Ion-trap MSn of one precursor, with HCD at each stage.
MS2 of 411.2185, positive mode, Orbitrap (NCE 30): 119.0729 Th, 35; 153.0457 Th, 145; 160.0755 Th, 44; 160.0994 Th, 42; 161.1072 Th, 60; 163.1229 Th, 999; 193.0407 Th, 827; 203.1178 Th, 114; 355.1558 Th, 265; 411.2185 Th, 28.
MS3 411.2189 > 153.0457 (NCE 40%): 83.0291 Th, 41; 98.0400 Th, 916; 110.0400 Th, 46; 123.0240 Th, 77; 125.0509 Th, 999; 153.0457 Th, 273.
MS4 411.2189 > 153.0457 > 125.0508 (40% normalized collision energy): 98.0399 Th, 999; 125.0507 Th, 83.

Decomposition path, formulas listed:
C23H28FN4O2+ -(C16H22N2O)-> C7H6FN2O+ -(CO)-> C6H6FN2+
1. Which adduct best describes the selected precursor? [M+H]+
2. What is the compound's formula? C23H27FN4O2
3. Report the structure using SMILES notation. CC(C)(C)n1c(=O)c2ccc(F)cc2n1CC(=O)N1CCN(c2ccccc2)CC1
4. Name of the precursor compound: 2-TERT-BUTYL-6-FLUORO-1-[2-OXO-2-(4-PHENYLPIPERAZIN-1-YL)ETHYL]-2,3-DIHYDRO-1H-INDAZOL-3-ONE
